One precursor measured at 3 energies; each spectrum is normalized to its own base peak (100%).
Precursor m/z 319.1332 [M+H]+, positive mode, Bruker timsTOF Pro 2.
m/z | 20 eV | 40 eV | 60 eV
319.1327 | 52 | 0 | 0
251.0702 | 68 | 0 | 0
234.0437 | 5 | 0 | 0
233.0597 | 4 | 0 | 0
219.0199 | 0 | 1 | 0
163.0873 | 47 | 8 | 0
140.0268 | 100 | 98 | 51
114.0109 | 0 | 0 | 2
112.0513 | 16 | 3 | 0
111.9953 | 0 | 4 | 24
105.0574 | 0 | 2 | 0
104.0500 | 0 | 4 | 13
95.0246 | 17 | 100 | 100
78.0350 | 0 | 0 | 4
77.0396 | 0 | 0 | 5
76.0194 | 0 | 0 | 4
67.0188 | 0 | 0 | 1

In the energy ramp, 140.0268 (C7H7ClN+) starts as the base peak and 95.0246 (C4H3N2O+) ends as it.
- Main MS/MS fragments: 251.0702 C11H12ClN4O+, 163.0873 C9H11N2O+, 140.0268 C7H7ClN+, 112.0513 C4H6N3O+, 111.9953 C5H3ClN+, 104.0500 C7H6N+, 95.0246 C4H3N2O+
- From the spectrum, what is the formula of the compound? C16H19ClN4O
- Write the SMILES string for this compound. CC(NC(=O)c1ccnn1C1CCCC1)c1ccc(Cl)cn1
- Chemical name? N-[(1S)-1-(5-chloropyridin-2-yl)ethyl]-1-cyclopentyl-1H-pyrazole-5-carboxamide
